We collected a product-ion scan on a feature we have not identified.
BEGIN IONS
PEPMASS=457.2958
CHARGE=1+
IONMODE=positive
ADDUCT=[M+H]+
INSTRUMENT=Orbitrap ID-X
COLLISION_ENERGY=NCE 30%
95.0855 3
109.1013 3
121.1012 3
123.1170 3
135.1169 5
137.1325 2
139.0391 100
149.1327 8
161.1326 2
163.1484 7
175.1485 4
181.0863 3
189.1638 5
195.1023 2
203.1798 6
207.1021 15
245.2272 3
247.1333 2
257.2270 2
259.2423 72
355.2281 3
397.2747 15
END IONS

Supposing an [M+H]+ ion, M works out to 457.2958 - 1.0073 = 456.2885 Da.
Only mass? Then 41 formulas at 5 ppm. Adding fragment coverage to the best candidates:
C21H40N6O3S +0.6 ppm, 100%
C28H40O5 +2.1 ppm, 100%
C26H42F2O2S +2.6 ppm, 100%
C22H41N4O4P +4.3 ppm, 100%
Tied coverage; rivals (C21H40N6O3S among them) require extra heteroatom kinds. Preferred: C28H40O5, +2.1 ppm, RDBE 9.
Annotated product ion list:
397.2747 C26H37O3+, loss of acetic acid (C2H4O2)
259.2423 C19H31+, loss of C9H10O5
207.1021 C12H15O3+, loss of C16H26O2
149.1327 C11H17+, loss of C17H24O5
139.0391 C7H7O3+, loss of C21H34O2
Fragmentation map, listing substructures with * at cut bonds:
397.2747 *C1CCC2(C)C(CCC3(C)C4Cc5c(oc(C)cc5=O)OC4(C)CCC32)C1(C)C
207.1021 *CCC1(C)Oc2oc(C)cc(=O)c2CC1*
139.0391 *Cc1c(O*)oc(C)cc1=O
Here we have Chevalone C, C28H40O5, whose SMILES is CC(=O)OC1CCC2(C)C(CCC3(C)C4Cc5c(oc(C)cc5=O)OC4(C)CCC32)C1(C)C.
Assigned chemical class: Naphthopyrans
